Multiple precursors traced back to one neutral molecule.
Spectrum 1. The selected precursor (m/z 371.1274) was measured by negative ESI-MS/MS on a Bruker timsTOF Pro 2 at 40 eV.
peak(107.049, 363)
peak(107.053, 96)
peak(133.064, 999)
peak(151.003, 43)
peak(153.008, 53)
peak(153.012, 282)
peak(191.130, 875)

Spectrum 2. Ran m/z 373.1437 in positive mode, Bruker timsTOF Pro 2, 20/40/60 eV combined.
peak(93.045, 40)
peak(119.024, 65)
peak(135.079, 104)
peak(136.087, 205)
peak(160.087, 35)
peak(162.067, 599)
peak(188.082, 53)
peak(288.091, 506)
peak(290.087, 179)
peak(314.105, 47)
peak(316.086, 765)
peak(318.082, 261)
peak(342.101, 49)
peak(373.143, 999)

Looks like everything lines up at 372.1347 from 371.1274 as [M-H]-, 372.1364 from 373.1437 as [M+H]+ neutral.
formula: C19H21ClN4O2
fragments: from the [M+H]+ precursor, 316.086 C16H15ClN3O2+; 288.091 C15H15ClN3O+; 162.067 C8H8N3O+; 136.087 C7H10N3+; 119.024 C6H3N2O+
smiles: CN1CCN(c2ccc(NC(=O)C3Cc4cc(Cl)ccc4O3)cn2)CC1
